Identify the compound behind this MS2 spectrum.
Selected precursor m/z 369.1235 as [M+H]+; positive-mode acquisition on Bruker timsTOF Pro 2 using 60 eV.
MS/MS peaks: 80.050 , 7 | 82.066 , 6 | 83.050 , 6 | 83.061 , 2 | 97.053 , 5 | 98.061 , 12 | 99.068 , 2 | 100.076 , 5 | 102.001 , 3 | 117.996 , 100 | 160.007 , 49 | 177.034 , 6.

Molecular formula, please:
C15H20N4O5S
Structure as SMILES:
Cc1noc(C)c1S(=O)(=O)NCC1CCC(c2nc(C3CC3)no2)O1
